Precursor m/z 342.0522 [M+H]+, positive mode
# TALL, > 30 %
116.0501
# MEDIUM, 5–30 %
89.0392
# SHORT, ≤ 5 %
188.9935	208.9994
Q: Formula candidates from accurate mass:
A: C14H10F3N3O2S (+1.0 ppm), C8H18ClFNO8P (+1.9 ppm), C14H7F4N3O3 (+7.5 ppm), C20H8FN3S (+7.7 ppm); 105 CHNOPSFCl formulas within 10 ppm
Q: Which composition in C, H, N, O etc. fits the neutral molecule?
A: C14H10F3N3O2S
Q: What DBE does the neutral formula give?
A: 10
Q: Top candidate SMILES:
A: N#Cc1ccc(CS(=O)(=O)Nc2cccc(C(F)(F)F)n2)cc1
Q: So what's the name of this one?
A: 1-(4-cyanophenyl)-N-[6-(trifluoromethyl)pyridin-2-yl]methanesulfonamide
Q: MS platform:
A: Bruker timsTOF Pro 2
Q: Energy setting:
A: 40 eV
Q: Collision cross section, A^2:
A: 163.0
